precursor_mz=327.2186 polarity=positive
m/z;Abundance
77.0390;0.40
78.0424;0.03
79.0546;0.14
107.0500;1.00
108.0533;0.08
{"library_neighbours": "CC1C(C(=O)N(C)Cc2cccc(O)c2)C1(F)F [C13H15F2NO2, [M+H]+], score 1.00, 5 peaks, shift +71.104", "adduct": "[M+H]+", "candidate_formulas": "C19H26N4O (+2.0 ppm), C9H27FN10S (-3.6 ppm), C11H30N6O3S (+4.0 ppm), C18H30O5 (+6.1 ppm), C13H31ClN4O3 (+8.8 ppm); 20 CHNOPSFCl formulas within 10 ppm", "formula": "C19H26N4O", "fragments": "107.0500 C7H7O+, 79.0546 C6H7+, 77.0390 C6H5+", "rdbe": "9", "smiles": "c1cc(CN2CCC(n3cncn3)CC2)cc(OC2CCCC2)c1", "instrument": "Bruker timsTOF Pro 2", "collision_energy": "60 eV", "ccs": "184.8"}
